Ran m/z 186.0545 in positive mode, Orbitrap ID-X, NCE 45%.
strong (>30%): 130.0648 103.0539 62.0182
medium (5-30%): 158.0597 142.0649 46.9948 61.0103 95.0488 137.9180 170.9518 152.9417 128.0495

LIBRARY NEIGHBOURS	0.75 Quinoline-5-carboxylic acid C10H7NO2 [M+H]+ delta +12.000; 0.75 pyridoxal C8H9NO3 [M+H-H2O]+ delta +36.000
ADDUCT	[M+H-H2O]+
NEUTRAL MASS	203.0582
FORMULA	C11H9NO3
GROUPS	carboxylic acid; benzene ring; pyridine
SMILES	Cc1cccc2c(=O)c(C(=O)O)c[nH]c12
